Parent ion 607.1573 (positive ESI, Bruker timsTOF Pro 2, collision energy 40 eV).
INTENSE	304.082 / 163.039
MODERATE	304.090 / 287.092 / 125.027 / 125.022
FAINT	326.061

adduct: [2M+H]+
formula: C15H13NO6
smiles: c12cccc(C(=O)NCc3ccc(C(=O)O)o3)c1OCCO2
